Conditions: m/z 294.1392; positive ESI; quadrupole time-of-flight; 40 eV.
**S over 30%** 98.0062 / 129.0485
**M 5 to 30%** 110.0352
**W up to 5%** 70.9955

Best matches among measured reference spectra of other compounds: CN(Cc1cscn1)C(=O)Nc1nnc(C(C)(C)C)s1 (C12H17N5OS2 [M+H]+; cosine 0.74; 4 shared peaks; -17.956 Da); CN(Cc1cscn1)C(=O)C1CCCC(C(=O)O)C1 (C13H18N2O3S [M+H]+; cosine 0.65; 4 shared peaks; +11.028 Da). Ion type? [M+H]+. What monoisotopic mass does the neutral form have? 293.1310. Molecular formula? C13H19N5OS. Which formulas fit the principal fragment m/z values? 129.0485 C5H9N2S+, 110.0352 C4H4N3O+, 98.0062 C4H4NS+. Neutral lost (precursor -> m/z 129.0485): C8H11N3O. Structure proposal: CC(C)(C)n1cc(NC(=O)N(C)Cc2cscn2)cn1.
